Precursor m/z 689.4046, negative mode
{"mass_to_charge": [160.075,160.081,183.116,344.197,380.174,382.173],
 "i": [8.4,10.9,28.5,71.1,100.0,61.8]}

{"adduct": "[2M-H]-", "formula": "C19H27N3O3", "precursor_ion": "C38H53N6O6-", "smiles": "CNC(=O)c1cccc(CCNC(=O)NC2CCOC(C3CC3)C2)c1", "instrument": "Bruker timsTOF Pro 2", "collision_energy": "stepped 20/40/60 eV", "ccs": "259.6"}
